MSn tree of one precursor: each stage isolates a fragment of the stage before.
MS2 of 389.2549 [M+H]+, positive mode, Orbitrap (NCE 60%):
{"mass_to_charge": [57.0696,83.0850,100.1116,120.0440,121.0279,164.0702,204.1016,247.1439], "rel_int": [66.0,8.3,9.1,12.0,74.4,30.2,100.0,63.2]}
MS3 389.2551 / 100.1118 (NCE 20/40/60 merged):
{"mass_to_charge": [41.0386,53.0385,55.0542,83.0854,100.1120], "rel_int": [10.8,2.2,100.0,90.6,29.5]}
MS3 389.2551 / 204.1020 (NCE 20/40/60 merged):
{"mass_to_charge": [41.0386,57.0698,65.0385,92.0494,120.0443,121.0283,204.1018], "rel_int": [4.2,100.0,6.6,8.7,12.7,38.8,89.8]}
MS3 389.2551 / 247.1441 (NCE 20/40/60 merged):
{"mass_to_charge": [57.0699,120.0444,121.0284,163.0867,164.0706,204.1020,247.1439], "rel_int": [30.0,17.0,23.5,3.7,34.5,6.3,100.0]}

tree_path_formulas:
C21H33N4O3+, minus C15H19N3O3 gives C6H14N+
C21H33N4O3+, minus C9H19N3O gives C12H14NO2+
C21H33N4O3+, minus C7H14N2O gives C14H19N2O2+
formula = C21H32N4O3
smiles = CC(C)(C)C(=O)Nc1ccc(C(=O)NCCNC(=O)NC2CCCCC2)cc1
